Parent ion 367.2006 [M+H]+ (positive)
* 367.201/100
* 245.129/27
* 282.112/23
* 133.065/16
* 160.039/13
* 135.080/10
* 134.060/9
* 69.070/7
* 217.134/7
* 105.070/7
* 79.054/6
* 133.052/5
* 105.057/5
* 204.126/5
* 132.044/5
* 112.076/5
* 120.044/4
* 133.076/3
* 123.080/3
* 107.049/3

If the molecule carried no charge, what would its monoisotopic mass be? 366.1943. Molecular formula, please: C22H26N2O3. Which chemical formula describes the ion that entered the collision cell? C22H27N2O3+. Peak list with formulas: 282.112 C17H16NO3+, 245.129 C14H17N2O2+, 160.039 C9H6NO2+, 135.080 C9H11O+, 133.065 C9H9O+. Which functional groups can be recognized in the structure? amide; benzene ring; piperidine. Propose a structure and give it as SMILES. CCc1cccc(OCC(=O)Nc2cccc(C(=O)N3CCCCC3)c2)c1. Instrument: Orbitrap ID-X. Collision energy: merged NCE 20/45/60.
